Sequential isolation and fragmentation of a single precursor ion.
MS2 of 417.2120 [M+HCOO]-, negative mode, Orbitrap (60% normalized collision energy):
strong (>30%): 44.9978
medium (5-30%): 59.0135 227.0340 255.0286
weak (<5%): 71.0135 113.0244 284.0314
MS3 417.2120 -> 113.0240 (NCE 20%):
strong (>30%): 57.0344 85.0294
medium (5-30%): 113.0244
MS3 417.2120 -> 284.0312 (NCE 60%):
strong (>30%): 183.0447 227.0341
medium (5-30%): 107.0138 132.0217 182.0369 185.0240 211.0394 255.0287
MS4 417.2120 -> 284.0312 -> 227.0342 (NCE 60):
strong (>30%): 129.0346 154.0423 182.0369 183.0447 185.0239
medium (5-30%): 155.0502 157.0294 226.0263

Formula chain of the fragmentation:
C20H33O9- -(C15H28O6)-> C5H5O3-
Q: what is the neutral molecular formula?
C19H32O7
Which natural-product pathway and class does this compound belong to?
Terpenoids > Apocarotenoids > Megastigmanes
Annotated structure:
CC1=C(CCC(C)OC2OC(CO)C(O)C(O)C2O)C(C)(C)CCC1=O
Give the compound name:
Megastigm-5-en-4-one 9-glucoside
Which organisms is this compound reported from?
Lamium album
